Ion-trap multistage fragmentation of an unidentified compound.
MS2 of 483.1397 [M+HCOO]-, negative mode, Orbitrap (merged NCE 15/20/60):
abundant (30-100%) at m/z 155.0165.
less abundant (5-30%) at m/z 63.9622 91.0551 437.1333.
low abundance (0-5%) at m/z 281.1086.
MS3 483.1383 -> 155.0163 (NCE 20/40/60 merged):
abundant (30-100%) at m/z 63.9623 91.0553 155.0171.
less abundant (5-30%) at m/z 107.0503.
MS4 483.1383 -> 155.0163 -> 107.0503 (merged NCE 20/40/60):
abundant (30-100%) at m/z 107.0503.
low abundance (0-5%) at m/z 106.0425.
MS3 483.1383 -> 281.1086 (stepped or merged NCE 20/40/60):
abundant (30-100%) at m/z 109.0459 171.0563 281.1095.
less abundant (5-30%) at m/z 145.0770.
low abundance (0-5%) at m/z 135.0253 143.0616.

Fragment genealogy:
C25H24FN2O5S- -(C18H17FN2O3)-> C7H7O2S- -(OS)-> C7H7O-
Formula: C24H23FN2O3S
Smiles: Cc1ccc(S(=O)(=O)N2CCCc3cc(NC(=O)Cc4ccc(F)cc4)ccc32)cc1
